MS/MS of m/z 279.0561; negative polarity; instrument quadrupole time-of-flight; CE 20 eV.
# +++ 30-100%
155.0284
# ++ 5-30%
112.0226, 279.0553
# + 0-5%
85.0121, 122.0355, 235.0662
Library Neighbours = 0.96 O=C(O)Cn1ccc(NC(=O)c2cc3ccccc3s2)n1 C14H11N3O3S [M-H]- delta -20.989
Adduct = [M-H]-
Formula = C11H12N4O3S
Smiles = CCc1ncsc1C(=O)Nc1ccn(CC(=O)O)n1
Name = 2-[3-(4-ethyl-1,3-thiazole-5-amido)-1H-pyrazol-1-yl]acetic acid
